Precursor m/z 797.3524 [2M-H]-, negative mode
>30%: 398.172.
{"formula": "C21H25N3O5", "instrument": "Bruker timsTOF Pro 2", "collision_energy": "20 eV", "ccs": "272.5"}
